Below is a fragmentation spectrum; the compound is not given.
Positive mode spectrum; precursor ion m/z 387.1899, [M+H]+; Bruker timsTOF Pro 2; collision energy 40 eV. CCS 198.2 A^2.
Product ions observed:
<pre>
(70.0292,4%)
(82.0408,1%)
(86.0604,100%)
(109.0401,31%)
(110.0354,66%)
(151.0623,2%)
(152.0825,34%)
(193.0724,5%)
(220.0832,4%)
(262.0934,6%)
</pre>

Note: [M+H]+ assumed; M = 387.1899 - 1.0073 = 386.1826 Da.
Taking C17H22N8O3 from the 85 candidates at 10 ppm (+2.9 ppm error, RDBE 11).
Annotated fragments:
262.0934 C11H12N5O3+, loss of C6H11N3
152.0825 C7H10N3O+, loss of C10H13N5O2
110.0354 C4H4N3O+, loss of C13H19N5O2
109.0401 C5H5N2O+, loss of C12H18N6O2
86.0604 C4H8NO+, loss of C13H15N7O2
Q: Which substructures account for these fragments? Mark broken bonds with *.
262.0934 *C(=O)N1CCOCC1c1noc(-c2cnn(C)c2)n1
152.0825 *C(=O)Nc1ccn(C(C)C)n1
110.0354 *C(=O)Nc1ccn(*)n1
86.0604 *C1COCCN1*
Output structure C(=O)(Nc1ccn(C(C)C)n1)N1CCOCC1c1noc(-c2cnn(C)c2)n1, formula C17H22N8O3.
